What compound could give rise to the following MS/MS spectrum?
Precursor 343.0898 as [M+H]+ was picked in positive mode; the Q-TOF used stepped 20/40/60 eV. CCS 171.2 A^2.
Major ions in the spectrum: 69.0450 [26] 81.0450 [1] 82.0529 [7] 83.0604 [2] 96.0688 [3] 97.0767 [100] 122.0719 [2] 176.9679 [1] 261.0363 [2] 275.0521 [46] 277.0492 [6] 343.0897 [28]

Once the [M+H]+ adduct is accounted for, M = 343.0898 - 1.0073 = 342.0825 Da.
Of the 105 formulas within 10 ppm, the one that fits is C13H18N4O3S2 (+1.4 ppm, RDBE 7).
Breaking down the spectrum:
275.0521 C10H15N2O3S2+, loss of C3H4N2
97.0767 C5H9N2+, loss of C8H10N2O3S2
82.0529 C4H6N2+, loss of C9H13N2O3S2
69.0450 C3H5N2+, loss of C10H14N2O3S2
Our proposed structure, COc1ccsc1S(=O)(=O)N1CCN(C)C(c2ncc[nH]2)C1, matches the formula C13H18N4O3S2.
Stereochemistry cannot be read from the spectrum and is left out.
